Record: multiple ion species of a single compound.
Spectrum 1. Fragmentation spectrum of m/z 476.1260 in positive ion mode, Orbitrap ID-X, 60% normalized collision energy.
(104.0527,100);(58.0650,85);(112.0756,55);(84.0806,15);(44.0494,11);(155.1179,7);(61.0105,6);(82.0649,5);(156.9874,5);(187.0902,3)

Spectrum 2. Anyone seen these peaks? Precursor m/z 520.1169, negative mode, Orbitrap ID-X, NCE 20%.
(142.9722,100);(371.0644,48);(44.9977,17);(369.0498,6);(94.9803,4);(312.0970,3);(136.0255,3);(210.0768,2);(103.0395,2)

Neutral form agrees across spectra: 475.1187 from 476.1260 as [M+H]+; 475.1187 from 520.1169 as [M+HCOO]-.
FORMULA	C20H30ClN3O2S3
FRAGMENTS	from the [M+H]+ precursor, 112.0756 C6H10NO+, 104.0527 C4H10NS+, 84.0806 C5H10N+, 58.0650 C3H8N+, 44.0494 C2H6N+
SMILES	CN(C)CCSSCCNC(=O)C1CCN(C(=O)CSc2ccc(Cl)cc2)CC1
NAME	6H05
